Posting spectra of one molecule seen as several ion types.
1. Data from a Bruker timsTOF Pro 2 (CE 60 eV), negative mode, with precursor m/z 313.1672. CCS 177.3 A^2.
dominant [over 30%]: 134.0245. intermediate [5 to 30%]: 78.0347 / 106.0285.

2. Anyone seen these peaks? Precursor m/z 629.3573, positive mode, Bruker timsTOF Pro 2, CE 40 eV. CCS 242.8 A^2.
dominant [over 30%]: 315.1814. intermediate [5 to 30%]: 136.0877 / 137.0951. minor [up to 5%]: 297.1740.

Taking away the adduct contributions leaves 314.1745 from 313.1672 as [M-H]-, 314.1750 from 629.3573 as [2M+H]+.
Composition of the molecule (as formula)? C17H22N4O2
What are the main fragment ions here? from the [M-H]- precursor, 134.0245 C7H4NO2-, 106.0285 C6H4NO-, 78.0347 C5H4N-
Connectivity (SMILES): CC(C)C(=O)Nc1ccc(OCc2nnc(C3CC3)n2C)cc1
What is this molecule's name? N-{4-[(5-cyclopropyl-4-methyl-4H-1,2,4-triazol-3-yl)methoxy]phenyl}-2-methylpropanamide
